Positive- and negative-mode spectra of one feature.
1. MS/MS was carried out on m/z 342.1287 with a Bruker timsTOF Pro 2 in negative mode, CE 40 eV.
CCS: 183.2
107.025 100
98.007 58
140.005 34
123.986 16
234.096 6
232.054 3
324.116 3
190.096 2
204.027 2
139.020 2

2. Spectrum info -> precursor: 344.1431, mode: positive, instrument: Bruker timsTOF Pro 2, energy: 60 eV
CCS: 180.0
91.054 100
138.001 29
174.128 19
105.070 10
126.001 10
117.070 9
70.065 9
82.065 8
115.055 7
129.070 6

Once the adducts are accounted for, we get 343.1360 from 342.1287 as [M-H]-; 343.1358 from 344.1431 as [M+H]+.
What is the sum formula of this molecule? C18H21N3O2S. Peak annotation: from the [M+H]+ precursor, 174.128 C12H16N+; 138.001 C6H4NOS+; 126.001 C5H4NOS+; 105.070 C8H9+; 91.054 C7H7+. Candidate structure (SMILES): NC(=O)c1ccsc1NC(=O)CN1CCCC1Cc1ccccc1.
